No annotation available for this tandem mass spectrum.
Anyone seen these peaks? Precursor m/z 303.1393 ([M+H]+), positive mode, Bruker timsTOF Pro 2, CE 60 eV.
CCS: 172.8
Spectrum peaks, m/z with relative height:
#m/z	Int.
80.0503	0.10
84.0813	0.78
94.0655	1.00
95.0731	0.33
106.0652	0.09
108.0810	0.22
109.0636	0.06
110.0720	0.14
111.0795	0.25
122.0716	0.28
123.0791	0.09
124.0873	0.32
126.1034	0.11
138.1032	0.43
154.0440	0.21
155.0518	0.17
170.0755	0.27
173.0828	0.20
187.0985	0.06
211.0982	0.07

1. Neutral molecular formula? C14H18N6S
2. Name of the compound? 5,6-dimethyl-3-({[4-methyl-5-(propan-2-yl)-4H-1,2,4-triazol-3-yl]methyl}sulfanyl)pyridazine-4-carbonitrile
3. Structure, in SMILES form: Cc1nnc(SCc2nnc(C(C)C)n2C)c(C#N)c1C
